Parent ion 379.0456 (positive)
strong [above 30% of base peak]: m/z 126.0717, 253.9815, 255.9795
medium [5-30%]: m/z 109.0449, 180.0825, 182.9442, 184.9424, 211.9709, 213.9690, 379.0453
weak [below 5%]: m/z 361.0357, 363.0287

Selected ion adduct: [M+H]+. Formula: C17H16BrFN2O2. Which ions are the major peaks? 253.9815 C10H9BrNO2+; 126.0717 C7H9FN+; 109.0449 C7H6F+. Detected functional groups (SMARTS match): amide; benzene ring; aryl fluoride; aryl bromide. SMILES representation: O=C(CCNC(=O)c1ccc(Br)cc1)NCc1ccccc1F. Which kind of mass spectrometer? Bruker timsTOF Pro 2. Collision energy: 20 eV. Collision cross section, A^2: 185.9.
